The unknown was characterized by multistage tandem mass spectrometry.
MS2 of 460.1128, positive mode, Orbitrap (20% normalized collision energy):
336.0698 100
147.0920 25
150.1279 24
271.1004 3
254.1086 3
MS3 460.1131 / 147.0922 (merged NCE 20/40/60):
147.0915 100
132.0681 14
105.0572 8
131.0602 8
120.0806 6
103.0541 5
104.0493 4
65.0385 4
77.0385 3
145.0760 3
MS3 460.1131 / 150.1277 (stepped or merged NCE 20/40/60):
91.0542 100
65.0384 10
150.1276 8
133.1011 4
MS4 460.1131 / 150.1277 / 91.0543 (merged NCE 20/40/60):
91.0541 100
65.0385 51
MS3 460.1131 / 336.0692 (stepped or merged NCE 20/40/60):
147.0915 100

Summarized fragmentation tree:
C19H27ClN3O4S2+, minus C10H16ClNO4S2 gives C9H11N2+
adduct	[M+NH4]+
formula	C19H23ClN2O4S2
smiles	CCCS(=O)(=O)N1CCCc2cc(NS(=O)(=O)Cc3ccccc3Cl)ccc21
